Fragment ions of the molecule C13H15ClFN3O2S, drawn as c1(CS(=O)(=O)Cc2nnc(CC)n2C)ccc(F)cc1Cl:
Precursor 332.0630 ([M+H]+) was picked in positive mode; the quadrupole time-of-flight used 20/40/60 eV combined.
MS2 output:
m/z,intensité,attribution
332.064,374,C13H16ClFN3O2S+
268.102,106,
267.094,21,
248.095,43,
232.125,159,
143.006,275,C7H5ClF+
125.095,853,
124.088,999,
107.030,27,C7H4F+
